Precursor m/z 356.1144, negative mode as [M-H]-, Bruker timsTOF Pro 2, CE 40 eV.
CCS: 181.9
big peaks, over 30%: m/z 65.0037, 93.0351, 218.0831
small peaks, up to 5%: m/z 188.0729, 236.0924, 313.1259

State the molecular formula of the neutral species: C19H19NO6. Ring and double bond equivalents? 11. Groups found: carboxylic acid; amide; benzene ring; pyrrolidine; furan. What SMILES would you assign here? O=C(c1ccc(Oc2ccccc2)o1)N1CC2COCCC2(C(=O)O)C1.
